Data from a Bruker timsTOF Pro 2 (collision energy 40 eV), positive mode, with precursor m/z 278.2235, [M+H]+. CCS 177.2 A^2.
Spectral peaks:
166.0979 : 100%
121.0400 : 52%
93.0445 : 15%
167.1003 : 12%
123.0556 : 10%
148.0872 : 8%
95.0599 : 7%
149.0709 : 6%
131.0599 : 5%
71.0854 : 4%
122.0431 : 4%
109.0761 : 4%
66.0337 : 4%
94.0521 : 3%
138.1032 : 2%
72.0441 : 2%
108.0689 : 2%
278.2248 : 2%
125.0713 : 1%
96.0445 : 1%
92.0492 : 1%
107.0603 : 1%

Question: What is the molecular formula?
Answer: C16H27N3O
Question: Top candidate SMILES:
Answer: CCC(CC)(CC)CNc1cc(C(=O)N(C)C)ccn1
